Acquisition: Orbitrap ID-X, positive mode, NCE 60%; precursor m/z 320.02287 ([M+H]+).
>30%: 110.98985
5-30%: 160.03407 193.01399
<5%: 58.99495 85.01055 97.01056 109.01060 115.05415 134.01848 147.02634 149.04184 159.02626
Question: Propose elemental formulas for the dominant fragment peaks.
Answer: 193.01399 C10H9S2+, 110.98985 C5H3OS+
Question: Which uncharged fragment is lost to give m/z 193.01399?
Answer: C5H5NOS
Question: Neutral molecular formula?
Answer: C15H13NOS3
Question: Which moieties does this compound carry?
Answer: amide; thiophene
Question: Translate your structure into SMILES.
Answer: O=C(NCCc1ccc(-c2cccs2)s1)c1cccs1
